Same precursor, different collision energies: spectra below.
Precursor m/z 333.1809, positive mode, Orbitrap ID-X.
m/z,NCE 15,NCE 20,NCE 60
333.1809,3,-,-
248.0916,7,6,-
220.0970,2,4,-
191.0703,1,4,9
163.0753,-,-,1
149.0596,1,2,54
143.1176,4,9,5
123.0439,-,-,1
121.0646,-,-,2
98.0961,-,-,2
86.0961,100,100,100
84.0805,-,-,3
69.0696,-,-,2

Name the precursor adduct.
[M+H]+
Give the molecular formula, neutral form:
C18H24N2O4
Proposed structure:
O=C(CCc1ccc2c(c1)OCCO2)NCC(=O)N1CCCCC1
